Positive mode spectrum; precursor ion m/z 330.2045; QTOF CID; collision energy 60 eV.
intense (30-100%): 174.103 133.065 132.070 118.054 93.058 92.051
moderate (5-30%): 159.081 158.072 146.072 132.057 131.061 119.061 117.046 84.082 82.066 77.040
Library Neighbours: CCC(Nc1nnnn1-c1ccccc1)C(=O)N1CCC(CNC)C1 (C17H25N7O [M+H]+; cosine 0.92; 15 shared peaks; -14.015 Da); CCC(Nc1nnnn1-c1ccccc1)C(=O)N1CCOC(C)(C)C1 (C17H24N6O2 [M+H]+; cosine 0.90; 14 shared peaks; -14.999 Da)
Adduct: [M+H]+
Formula: C16H23N7O
Smiles: CCC(Nc1nnnn1-c1ccccc1)C(=O)N1CCCC(N)C1
